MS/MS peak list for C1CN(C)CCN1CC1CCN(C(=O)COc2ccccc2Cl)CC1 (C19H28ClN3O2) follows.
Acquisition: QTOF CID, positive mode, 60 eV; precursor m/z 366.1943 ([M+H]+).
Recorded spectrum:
  [70.065 48] (C4H8N+)
  [77.039 55] (C6H5+)
  [82.065 26] (C5H8N+)
  [96.082 33] (C6H10N+)
  [98.085 18] (C5H10N2+)
  [98.097 100] (C6H12N+)
  [111.000 40] (C6H4Cl+)
  [113.016 59] (C6H6Cl+)
  [113.108 30] (C6H13N2+)
  [141.011 55] (C7H6ClO+)
